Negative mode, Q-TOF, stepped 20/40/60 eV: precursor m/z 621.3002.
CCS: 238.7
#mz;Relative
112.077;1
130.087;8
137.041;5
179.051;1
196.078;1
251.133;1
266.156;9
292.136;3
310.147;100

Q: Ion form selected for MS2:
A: [2M-H]-
Q: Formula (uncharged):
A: C16H22FNO4
Q: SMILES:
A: COc1ccc(CCC(=O)NC(C)(C)CCC(=O)O)cc1F
